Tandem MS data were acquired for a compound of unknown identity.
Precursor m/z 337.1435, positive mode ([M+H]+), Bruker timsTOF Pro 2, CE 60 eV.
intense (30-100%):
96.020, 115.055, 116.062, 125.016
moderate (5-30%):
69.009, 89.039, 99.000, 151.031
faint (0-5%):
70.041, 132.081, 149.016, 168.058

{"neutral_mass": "336.1353", "formula": "C16H21ClN4O2", "smiles": "CC(C)(C)n1cnc(C(=O)NCC(CO)c2ccccc2Cl)n1"}
